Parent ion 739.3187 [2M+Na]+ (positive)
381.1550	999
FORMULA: C18H22N4O4
INSTRUMENT: Bruker timsTOF Pro 2
COLLISION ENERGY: 20 eV
CCS: 260.6
